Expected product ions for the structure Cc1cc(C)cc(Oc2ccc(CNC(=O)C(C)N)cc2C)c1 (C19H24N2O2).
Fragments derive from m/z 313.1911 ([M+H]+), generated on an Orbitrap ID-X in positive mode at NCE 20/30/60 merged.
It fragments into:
strong (>30%): 225.128 [C16H17O+]
medium (5-30%): 79.054 [C6H7+] 103.054 [C8H7+] 105.070 [C8H9+] 167.086 [C13H11+] 182.109 [C14H14+] 197.133 [C15H17+] 240.043
weak (<5%): 91.054 [C7H7+] 95.049 123.080 [C8H11O+] 143.086 156.093 157.101 169.101 [C13H13+]
